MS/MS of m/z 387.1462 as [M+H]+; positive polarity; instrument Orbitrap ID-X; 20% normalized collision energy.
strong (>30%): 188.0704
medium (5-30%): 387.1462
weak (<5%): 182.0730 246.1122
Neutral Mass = 386.1397
Formula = C21H23ClN2O3
Smiles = O=C1CCCc2cc(C(=O)N(CCCO)Cc3cccc(Cl)c3)ccc2N1
